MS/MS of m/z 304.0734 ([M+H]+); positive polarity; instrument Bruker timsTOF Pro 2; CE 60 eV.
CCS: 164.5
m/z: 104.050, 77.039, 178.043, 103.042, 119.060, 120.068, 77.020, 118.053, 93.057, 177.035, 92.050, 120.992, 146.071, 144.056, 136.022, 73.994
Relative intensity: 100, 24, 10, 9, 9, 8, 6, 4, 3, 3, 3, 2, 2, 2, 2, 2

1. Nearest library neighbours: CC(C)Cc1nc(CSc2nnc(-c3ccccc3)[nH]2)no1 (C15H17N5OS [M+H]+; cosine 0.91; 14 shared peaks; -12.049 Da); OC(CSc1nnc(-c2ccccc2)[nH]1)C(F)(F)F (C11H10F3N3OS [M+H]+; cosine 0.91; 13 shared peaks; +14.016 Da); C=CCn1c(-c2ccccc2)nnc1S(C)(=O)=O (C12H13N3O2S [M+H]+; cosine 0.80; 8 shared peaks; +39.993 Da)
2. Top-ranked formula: C12H12F3N3OS
3. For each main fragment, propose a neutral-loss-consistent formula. 178.043 C8H8N3S+, 77.039 C6H5+, 77.020 C3H3F2+
4. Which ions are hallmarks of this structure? 77.039 = phenyl
5. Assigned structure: OC(CSc1nnc(-c2ccccc2)[nH]1)CC(F)(F)F
